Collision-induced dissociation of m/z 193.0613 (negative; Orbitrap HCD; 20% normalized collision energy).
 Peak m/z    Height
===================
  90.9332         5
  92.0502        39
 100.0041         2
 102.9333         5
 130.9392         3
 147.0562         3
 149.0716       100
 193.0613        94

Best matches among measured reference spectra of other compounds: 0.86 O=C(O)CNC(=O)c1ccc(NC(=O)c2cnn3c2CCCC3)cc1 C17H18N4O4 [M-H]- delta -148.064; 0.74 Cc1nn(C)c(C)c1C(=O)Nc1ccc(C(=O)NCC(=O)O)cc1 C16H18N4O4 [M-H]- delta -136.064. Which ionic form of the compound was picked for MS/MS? [M-H]-. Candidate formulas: C7H12F2N2S (-1.8 ppm), C9H10N2O3 (-2.9 ppm). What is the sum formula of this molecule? C9H10N2O3. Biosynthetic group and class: Amino acids and Peptides > Small peptides > Aminoacids. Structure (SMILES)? Nc1ccc(C(=O)NCC(=O)O)cc1. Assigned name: 4-Aminohippuric acid.
